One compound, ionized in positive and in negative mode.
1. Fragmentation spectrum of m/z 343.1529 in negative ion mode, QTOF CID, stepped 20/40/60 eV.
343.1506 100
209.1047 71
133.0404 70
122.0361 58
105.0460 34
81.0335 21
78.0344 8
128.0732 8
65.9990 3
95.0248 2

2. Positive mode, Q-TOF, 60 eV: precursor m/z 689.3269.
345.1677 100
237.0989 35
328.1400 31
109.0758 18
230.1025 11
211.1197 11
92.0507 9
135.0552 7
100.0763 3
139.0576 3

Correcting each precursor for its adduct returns 344.1602 from 343.1529 as [M-H]-; 344.1598 from 689.3269 as [2M+H]+.
- Assigned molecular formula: C16H20N6O3
- Major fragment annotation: from the [2M+H]+ precursor, 345.1677 C16H21N6O3+; 328.1400 C16H18N5O3+; 237.0989 C10H13N4O3+; 211.1197 C9H15N4O2+; 109.0758 C6H9N2+
- Propose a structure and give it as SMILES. c1(NC(=O)NCc2cccnc2)cnn(CC(=O)N2CCOCC2)c1
